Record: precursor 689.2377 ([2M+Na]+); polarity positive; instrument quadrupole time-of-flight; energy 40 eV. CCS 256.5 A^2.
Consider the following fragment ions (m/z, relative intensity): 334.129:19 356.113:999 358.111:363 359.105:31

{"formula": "C17H20ClN3O2"}
